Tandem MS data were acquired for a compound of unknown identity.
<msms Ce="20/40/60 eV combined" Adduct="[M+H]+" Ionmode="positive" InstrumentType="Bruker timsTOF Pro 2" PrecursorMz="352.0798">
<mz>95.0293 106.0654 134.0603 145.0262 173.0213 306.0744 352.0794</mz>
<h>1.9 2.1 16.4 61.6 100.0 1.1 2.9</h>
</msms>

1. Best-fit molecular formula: C17H12F3NO4
2. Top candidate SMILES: FC(F)(F)c1cccc(C(=O)N2CC(C(=O)O)Oc3ccccc32)c1
